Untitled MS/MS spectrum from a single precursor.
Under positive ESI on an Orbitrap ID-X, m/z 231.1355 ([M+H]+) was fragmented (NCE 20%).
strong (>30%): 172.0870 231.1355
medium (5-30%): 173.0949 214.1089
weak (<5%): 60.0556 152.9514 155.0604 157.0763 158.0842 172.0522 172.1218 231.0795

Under [M+H]+, neutral M equals 231.1355 - 1.0073 = 230.1282 Da.
Only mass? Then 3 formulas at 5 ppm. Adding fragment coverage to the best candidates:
C13H17F3 -0.1 ppm, 0%
C11H14N6 +1.0 ppm, 97%
C8H15FN6O -4.0 ppm, 85%
Chosen: C11H14N6. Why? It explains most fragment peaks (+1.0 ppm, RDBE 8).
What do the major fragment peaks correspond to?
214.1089 C11H12N5+, loss of ammonia (H3N)
173.0949 C10H11N3+, loss of CH4N3
172.0870 C10H10N3+, loss of CH5N3
155.0604 C10H7N2+, loss of CH8N4
60.0556 CH6N3+, loss of C10H9N3
Chemical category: Benzenoids > Indanes
The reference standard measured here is Sardomozide, C11H14N6, c1ccc(C(=N)N)c2c1C(=NN=C(N)N)CC2.
